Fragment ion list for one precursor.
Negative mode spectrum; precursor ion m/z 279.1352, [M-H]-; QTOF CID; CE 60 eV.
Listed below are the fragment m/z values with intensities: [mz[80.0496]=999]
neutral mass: 280.1423
precursor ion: C14H19N2O4-
fragments: 80.0496 C5H6N-
formula: C14H20N2O4
rdbe: 6
groups: carboxylic acid, amide
smiles: Cn1cccc1C(=O)N(CCC(=O)O)CC1CCCO1
